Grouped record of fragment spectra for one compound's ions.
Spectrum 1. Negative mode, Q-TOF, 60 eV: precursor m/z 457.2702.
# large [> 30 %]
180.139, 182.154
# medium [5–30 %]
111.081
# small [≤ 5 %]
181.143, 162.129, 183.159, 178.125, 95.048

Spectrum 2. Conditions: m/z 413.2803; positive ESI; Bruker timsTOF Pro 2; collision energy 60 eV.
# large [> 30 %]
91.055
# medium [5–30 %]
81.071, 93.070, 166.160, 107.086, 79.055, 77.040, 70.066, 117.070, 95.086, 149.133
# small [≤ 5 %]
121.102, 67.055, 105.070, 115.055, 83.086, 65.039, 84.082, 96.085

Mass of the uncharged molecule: 412.2720 from 457.2702 as [M+HCOO]-, 412.2730 from 413.2803 as [M+H]+.
1. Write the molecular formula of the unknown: C25H36N2O3
2. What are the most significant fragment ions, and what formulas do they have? from the [M+HCOO]- precursor, 182.154 C11H20NO-, 180.139 C11H18NO-, 111.081 C7H11O-
3. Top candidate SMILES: CC1CCC(O)C(C2CCCN2C(=O)C(=O)NC2CCCC(c3ccccc3)C2)C1
